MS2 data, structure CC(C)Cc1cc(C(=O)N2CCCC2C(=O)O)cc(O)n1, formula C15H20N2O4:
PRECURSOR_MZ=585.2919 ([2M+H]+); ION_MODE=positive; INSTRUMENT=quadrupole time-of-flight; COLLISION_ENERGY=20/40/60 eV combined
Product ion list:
178.0871 123 C10H12NO2+
247.1448 52 C14H19N2O2+
249.1605 86 C14H21N2O2+
293.1502 999 C15H21N2O4+
Collision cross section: 244.1
